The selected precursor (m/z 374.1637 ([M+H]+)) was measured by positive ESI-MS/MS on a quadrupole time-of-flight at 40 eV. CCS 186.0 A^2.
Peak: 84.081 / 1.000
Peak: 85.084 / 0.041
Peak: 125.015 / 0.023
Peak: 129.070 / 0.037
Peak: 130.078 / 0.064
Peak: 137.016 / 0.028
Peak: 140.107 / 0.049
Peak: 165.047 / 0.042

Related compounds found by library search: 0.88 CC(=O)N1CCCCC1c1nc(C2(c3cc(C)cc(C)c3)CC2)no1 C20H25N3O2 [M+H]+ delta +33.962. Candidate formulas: C20H24ClN3O2 (+1.9 ppm), C12H28ClN5O4S (+3.7 ppm), C10H24FN7O5S (+5.5 ppm); 72 CHNOPSFCl formulas within 10 ppm. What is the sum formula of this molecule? C20H24ClN3O2. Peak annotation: 140.107 C8H14NO+; 130.078 C10H10+; 84.081 C5H10N+. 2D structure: CCC(=O)N1CCCCC1c1nc(C2(c3cccc(Cl)c3)CCC2)no1.
